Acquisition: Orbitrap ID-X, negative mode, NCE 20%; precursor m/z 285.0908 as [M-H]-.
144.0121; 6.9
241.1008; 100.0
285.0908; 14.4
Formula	C12H18N2O4S
Fragments	241.1008 C11H17N2O2S-; 144.0121 C5H6NO2S-
Neutral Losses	CO2 (carbon dioxide) to 241.1008
Smiles	C(=O)(O)c1cc(S(=O)(=O)N2CCCC(C)C2)cn1C
Name	1-METHYL-4-[(3-METHYLPIPERIDIN-1-YL)SULFONYL]-1H-PYRROLE-2-CARBOXYLIC ACID
